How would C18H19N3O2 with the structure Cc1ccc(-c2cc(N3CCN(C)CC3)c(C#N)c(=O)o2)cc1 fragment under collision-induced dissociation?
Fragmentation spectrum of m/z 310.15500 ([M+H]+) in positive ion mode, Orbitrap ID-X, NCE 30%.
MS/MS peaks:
above 30% of base peak:
85.07592, 119.04908, 310.15526
5-30%:
58.06507, 86.05993, 226.08651, 252.10207, 253.09736, 292.14495, 293.12903
below 5%:
175.08683, 208.11221, 224.10716, 234.09161, 251.11807, 282.16068
